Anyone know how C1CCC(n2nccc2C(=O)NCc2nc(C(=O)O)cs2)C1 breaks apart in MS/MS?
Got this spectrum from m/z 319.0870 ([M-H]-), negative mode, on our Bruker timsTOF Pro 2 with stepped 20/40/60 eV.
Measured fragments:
BEGIN PEAKS
(70.983 2)
(71.991 4)
(134.036 2)
(202.098 10)
(234.070 33)
(275.097 100)
END PEAKS
Collision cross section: 186.8
